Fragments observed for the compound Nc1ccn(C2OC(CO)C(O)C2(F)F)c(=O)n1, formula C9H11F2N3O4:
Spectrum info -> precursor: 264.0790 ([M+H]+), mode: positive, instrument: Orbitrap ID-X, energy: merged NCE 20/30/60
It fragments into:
m/z (Th): 59.0290,69.0446,87.0239,95.0239,112.0503,264.0794
int: 6,5,3,11,100,8
annotation: C3H4F+,C3H5N2+,C4H4FO+,C4H3N2O+,C4H6N3O+,C9H12F2N3O4+
